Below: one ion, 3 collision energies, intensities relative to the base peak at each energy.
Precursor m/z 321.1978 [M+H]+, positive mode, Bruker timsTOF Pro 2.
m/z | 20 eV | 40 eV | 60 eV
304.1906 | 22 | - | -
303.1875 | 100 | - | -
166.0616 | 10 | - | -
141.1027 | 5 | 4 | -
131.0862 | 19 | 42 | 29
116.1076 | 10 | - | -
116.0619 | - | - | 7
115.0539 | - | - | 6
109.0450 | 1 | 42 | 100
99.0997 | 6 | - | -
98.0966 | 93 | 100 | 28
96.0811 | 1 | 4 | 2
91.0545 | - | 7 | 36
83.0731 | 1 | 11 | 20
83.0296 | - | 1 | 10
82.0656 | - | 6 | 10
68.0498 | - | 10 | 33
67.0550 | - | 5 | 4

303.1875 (C18H24FN2O+) is most intense at low collision energy but is overtaken by 109.0450 (C7H6F+) at high collision energy.
Fragments: 303.1875 C18H24FN2O+; 116.1076 C6H14NO+; 109.0450 C7H6F+; 98.0966 C6H12N+; 83.0731 C5H9N+; 82.0656 C5H8N+; 68.0498 C4H6N+
Formula: C18H25FN2O2
Smiles: CN(CC(O)C1CC1)C(=O)NCC1(c2ccc(F)cc2)CCC1
